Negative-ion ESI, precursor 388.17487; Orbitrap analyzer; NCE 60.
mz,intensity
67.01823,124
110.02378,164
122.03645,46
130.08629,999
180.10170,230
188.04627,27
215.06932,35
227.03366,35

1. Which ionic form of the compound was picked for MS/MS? [M-H]-
2. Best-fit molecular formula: C21H27NO6
3. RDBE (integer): 9
4. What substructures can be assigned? carboxylic acid; amide; methoxy; benzene ring
5. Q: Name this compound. EiM07-28543
6. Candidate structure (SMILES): COc1ccc2c(C)c(CCC(=O)NC(CC(C)C)C(=O)O)c(=O)oc2c1C
